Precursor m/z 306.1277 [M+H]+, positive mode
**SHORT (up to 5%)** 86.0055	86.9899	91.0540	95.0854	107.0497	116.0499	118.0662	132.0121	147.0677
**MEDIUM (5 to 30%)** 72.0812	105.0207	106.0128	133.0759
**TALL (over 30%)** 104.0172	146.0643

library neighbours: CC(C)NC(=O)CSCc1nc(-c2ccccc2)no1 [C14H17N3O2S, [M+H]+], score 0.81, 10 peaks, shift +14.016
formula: C15H19N3O2S
fragments: 146.0643 C6H12NOS+, 104.0172 C3H6NOS+, 72.0812 C4H10N+
smiles: CC(C)NC(=O)CSCc1nc(-c2ccccc2C)no1
instrument: Bruker timsTOF Pro 2
collision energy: 40 eV
ccs: 172.5
